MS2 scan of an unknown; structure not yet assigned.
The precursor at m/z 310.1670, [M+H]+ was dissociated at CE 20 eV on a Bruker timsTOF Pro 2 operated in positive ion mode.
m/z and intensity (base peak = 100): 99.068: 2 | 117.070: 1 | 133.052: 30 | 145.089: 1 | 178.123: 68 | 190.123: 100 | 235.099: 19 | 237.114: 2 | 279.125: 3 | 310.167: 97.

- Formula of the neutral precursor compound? C17H19N5O
- Enter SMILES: CN1CCOC(CNc2nccnc2C#N)C1c1ccccc1
